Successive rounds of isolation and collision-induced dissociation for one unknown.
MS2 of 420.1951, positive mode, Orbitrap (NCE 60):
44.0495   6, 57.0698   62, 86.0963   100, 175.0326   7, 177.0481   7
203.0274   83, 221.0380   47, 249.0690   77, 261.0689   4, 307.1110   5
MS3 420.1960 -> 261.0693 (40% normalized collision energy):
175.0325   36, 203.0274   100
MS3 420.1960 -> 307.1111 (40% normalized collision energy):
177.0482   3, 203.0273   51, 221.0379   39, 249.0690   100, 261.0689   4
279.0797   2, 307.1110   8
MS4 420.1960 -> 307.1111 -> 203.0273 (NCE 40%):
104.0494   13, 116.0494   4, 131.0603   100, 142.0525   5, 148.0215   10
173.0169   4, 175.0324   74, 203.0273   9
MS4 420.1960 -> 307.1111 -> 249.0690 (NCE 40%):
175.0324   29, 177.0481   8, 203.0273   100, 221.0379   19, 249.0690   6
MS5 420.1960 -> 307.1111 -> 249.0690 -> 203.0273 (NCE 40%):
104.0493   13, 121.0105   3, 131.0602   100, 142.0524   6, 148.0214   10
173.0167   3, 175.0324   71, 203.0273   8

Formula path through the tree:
C21H30N3O4S+ -(C8H17NO2)-> C13H13N2O2S+
C21H30N3O4S+ -(C6H11NO)-> C15H19N2O3S+ -(C5H12O2)-> C10H7N2OS+
C21H30N3O4S+ -(C6H11NO)-> C15H19N2O3S+ -(C3H6O)-> C12H13N2O2S+ -(C2H6O)-> C10H7N2OS+
Adduct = [M+H]+
Formula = C21H29N3O4S
Smiles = CCOC(=O)c1sc2nc3c(cc2c1NC(=O)CNCC(C)C)COC(C)(C)C3
